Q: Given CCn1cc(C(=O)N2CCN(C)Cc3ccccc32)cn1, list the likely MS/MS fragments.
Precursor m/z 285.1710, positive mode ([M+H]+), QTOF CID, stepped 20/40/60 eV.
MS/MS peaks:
95.025 74 C4H3N2O+
123.056 100 C6H7N2O+
132.082 6 C9H10N+
154.098 3 C7H12N3O+
161.108 2 C10H13N2+
180.114 4 C9H14N3O+
228.113 2 C13H14N3O+
285.171 16 C16H21N4O+
Collision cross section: 167.1
